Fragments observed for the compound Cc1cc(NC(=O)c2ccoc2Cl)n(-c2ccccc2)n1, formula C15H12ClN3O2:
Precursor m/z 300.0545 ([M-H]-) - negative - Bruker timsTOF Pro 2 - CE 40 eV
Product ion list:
- S over 30%: 100.980 [C4H2ClO-] 220.088 [C14H10N3-]
- M 5 to 30%: 65.003 [C4HO-]
- W up to 5%: 205.063 264.078 [C15H10N3O2-]
Ion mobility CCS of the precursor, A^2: 167.9
